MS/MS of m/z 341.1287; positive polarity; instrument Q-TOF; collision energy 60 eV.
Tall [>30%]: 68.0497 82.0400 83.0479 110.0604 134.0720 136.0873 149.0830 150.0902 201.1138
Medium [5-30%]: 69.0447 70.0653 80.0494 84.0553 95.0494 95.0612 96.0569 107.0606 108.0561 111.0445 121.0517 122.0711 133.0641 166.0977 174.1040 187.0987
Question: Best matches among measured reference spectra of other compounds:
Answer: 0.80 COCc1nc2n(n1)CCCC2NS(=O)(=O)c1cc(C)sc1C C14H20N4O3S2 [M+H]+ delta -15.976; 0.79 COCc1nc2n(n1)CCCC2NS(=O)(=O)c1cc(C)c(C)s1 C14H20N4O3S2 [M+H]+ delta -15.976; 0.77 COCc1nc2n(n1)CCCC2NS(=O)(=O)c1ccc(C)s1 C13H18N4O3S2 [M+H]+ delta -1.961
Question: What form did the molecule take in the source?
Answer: [M+H]+
Question: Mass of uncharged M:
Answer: 340.1205
Question: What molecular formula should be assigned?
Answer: C14H20N4O4S
Question: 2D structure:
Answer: c12nc(COC)nn1CCCC2NS(=O)(=O)c1cc(C)oc1C
